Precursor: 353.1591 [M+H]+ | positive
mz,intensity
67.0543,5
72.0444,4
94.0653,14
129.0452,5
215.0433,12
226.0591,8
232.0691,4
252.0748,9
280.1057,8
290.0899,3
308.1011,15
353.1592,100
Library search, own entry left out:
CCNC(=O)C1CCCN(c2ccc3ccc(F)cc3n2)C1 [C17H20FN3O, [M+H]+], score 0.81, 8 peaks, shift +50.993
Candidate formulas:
C17H19F3N4O (+2.1 ppm), C19H25FO3S (+2.8 ppm), C18H28Cl2F2 (-5.1 ppm), C14H25F5O2S (+6.5 ppm); 59 CHNOPSFCl formulas within 10 ppm
What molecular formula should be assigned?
C17H19F3N4O
Can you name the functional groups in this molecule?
amide; benzene ring; piperidine; pyrimidine; trifluoromethyl
Identity:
N,N-dimethyl-1-[2-(trifluoromethyl)quinazolin-4-yl]piperidine-4-carboxamide
Elucidated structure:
CN(C)C(=O)C1CCN(c2nc(C(F)(F)F)nc3ccccc23)CC1
Instrument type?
Bruker timsTOF Pro 2
Energy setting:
20/40/60 eV combined
Collision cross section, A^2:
173.2
